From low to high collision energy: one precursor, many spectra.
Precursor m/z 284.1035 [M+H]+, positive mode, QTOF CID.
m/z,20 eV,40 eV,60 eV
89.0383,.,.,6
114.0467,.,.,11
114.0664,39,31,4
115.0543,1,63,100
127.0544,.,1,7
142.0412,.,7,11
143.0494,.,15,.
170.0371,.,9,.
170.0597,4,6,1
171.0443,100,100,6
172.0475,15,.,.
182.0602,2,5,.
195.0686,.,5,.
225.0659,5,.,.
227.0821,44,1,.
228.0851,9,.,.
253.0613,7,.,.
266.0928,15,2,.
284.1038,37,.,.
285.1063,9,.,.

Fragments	266.0928 C15H12N3O2+, 227.0821 C13H11N2O2+, 143.0494 C10H7O+, 115.0543 C9H7+, 114.0664 C4H8N3O+, 114.0467 C9H6+
Formula	C15H13N3O3
Smiles	CNC(=O)Cc1noc(-c2cc3ccccc3cc2O)n1
Name	2-[5-(3-hydroxynaphthalen-2-yl)-1,2,4-oxadiazol-3-yl]-N-methylacetamide
